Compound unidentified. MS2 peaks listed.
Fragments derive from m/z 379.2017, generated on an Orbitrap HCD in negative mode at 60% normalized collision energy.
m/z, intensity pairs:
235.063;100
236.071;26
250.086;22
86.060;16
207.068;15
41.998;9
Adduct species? [M-H]-. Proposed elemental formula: C23H28N2O3. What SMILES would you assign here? c1cc(OCC)c(OC)cc1C(CNC(=O)CCC)c1c[nH]c2ccccc12.
